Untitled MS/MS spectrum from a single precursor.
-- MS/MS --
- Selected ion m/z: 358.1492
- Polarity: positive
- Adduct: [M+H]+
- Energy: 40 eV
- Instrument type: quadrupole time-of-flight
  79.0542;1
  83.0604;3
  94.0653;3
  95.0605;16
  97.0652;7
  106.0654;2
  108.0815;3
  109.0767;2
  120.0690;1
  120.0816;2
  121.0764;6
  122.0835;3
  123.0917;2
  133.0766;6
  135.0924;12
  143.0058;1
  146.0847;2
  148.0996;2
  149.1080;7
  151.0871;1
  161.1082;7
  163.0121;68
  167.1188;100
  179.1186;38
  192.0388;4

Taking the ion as [M+H]+, the neutral mass is 358.1492 - 1.0073 = 357.1419 Da.
Exam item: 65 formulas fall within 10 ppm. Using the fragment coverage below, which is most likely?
C15H18F3N5O2 +1.9 ppm, 100%
C11H20N9O3P -2.1 ppm, 100%
C12H20ClN9O2 -2.6 ppm, 100%
C13H23N7OS2 +3.8 ppm, 100%
C17H19N5O4 -5.0 ppm, 100%
Candidates C15H18F3N5O2 and C17H19N5O4 explain the spectrum equally; C15H18F3N5O2 is correct (+1.9 ppm, RDBE 8).
Key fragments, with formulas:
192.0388 C6H5F3N3O+, loss of C9H14N2O
163.0121 C5H2F3N2O+, loss of C10H17N3O
133.0766 C8H9N2+, loss of C7H10F3N3O2
121.0764 C7H9N2+, loss of C8H10F3N3O2
97.0652 C6H9O+, loss of C9H10F3N5O
95.0605 C5H7N2+, loss of C10H12F3N3O2
Which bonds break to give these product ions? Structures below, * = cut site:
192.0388 *CNC(=O)c1cc(C(F)(F)F)n[nH]1
163.0121 *C(=O)c1cc(C(F)(F)F)n[nH]1
97.0652 *CC1CCCOC1*
95.0605 *C(*)c1ccnn1C
Correct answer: Cn1nccc1C1OCCCC1CNC(=O)c1cc(C(F)(F)F)n[nH]1 with formula C15H18F3N5O2
